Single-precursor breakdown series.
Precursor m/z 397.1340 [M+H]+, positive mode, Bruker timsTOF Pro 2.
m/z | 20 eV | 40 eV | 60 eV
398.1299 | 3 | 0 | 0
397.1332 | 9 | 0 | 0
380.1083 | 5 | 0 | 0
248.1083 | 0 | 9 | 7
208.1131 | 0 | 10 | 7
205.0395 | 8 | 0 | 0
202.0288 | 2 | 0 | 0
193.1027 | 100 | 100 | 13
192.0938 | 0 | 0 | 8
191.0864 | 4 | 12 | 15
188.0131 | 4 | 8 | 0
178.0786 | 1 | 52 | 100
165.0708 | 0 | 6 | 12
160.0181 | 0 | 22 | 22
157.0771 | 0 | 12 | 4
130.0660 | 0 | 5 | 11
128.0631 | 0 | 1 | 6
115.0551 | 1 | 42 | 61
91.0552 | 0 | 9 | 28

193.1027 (C15H13+) is most intense at low collision energy but is overtaken by 178.0786 (C14H10+) at high collision energy.
Q: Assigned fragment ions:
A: 193.1027 C15H13+, 191.0864 C15H11+, 178.0786 C14H10+, 165.0708 C13H9+, 130.0660 C9H8N+, 115.0551 C9H7+, 91.0552 C7H7+
Q: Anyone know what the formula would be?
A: C20H20N4O3S
Q: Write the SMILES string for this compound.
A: NS(=O)(=O)c1cnn(CC(=O)N2CCc3ccccc3C2c2ccccc2)c1
